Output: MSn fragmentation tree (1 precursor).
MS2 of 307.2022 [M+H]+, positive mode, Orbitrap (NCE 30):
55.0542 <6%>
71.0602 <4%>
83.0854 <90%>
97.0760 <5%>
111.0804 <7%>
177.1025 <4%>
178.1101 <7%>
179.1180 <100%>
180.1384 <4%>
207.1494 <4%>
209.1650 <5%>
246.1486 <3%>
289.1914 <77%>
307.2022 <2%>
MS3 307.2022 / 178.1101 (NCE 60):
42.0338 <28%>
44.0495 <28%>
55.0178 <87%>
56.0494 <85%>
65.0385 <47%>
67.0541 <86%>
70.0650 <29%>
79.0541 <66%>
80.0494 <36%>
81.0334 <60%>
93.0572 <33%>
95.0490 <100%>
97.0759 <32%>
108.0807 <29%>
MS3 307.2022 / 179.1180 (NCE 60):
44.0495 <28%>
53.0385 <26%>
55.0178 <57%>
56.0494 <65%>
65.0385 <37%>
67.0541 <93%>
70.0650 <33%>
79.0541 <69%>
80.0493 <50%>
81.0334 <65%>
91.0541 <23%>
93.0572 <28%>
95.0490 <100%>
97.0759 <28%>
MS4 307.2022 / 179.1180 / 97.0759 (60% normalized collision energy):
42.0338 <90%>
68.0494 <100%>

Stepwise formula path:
C17H27N2O3+, minus C7H13O2 gives C10H14N2O+
C17H27N2O3+, minus C7H12O2 gives C10H15N2O+, minus C5H6O gives C5H9N2+
{"formula": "C17H26N2O3", "smiles": "O=C(C1CCCCC1)N1CCN(CC(O)c2ccco2)CC1"}
